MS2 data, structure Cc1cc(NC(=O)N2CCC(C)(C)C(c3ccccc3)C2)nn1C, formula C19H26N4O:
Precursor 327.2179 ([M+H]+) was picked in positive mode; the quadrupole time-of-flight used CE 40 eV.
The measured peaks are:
Product m/z, RelativeIntensity
91.055, 15
98.097, 2
105.070, 5
110.072, 4
117.070, 7
131.086, 3
138.067, 100
190.160, 20
216.138, 2
